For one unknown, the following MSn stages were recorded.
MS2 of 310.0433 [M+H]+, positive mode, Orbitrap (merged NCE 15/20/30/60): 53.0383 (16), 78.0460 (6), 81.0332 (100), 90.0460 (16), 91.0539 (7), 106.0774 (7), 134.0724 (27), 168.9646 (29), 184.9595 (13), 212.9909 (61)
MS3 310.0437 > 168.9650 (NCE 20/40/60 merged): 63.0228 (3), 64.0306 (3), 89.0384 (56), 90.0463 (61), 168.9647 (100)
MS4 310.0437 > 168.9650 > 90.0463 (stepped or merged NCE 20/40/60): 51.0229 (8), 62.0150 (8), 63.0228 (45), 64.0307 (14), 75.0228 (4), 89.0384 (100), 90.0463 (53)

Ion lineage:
C14H17BrNO2+ -(C7H11NO2)-> C7H6Br+ -(Br)-> C7H6+
Formula: C14H16BrNO2
Name: 1-(5-bromo-2-ethoxyphenyl)-N-(furan-2-ylmethyl)methanamine
Smiles: CCOc1ccc(Br)cc1CNCc1ccco1
